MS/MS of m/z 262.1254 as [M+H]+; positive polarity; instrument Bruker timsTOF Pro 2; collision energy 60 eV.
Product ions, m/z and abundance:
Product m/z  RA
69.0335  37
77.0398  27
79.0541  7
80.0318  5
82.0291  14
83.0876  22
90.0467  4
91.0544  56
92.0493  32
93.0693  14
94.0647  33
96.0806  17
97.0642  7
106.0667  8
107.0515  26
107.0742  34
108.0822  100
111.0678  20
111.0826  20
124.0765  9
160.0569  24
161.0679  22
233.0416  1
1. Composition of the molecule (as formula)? C12H17F2NO3
2. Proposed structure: C=C(C)C1OCCC1C(=O)N1CC(OC(F)F)C1
